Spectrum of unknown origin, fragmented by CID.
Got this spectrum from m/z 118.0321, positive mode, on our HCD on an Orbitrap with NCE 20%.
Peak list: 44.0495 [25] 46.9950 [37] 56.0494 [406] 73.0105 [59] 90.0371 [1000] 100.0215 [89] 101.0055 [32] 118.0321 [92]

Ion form [M+H]+; neutral M computed as 118.0321 - 1.0073 = 117.0248.
Result: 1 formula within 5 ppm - C4H7NOS, -0.1 ppm, RDBE 2.
Fragment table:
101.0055 C4H5OS+, loss of ammonia (H3N)
100.0215 C4H6NS+, loss of water (H2O)
90.0371 C3H8NS+, loss of carbon monoxide (CO)
73.0105 C3H5S+, loss of CH3NO
56.0494 C3H6N+, loss of CH2OS
46.9950 CH3S+, loss of C3H5NO
Here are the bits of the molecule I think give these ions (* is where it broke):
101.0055 *C1CCSC1=O
90.0371 *SCCC(*)N
56.0494 *CCC(*)N
What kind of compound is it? Organic acids and derivatives > Carboxylic acids and derivatives > Amino acids, peptides, and analogues
Dominant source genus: Homo
Compound: Homocysteine thiolactone. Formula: C4H7NOS. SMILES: O=C1SCCC1N.
